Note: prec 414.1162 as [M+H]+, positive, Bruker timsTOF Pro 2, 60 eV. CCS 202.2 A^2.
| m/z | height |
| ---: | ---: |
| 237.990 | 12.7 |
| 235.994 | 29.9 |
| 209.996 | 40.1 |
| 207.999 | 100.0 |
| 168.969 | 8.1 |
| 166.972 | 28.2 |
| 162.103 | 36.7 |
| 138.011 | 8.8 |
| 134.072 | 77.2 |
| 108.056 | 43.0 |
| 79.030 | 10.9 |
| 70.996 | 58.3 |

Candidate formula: C20H20ClN5OS. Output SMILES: Cc1nc(-c2cccc(Cl)c2)sc1C(=O)NC1CCCN(c2ncccn2)C1. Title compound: 2-(3-chlorophenyl)-4-methyl-N-[1-(pyrimidin-2-yl)piperidin-3-yl]-1,3-thiazole-5-carboxamide.
